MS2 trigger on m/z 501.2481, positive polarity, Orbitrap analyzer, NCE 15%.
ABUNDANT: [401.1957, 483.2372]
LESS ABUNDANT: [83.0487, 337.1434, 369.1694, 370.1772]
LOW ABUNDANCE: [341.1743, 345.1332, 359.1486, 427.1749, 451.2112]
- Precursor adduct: [M+H]+
- Top-ranked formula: C28H36O8
- Annotation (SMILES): C1(C)Cc2cc(OC)c(OC)c(OC(=O)C(C)=CC)c2-c2c(cc(OC)c(OC)c2OC)CC1(C)O
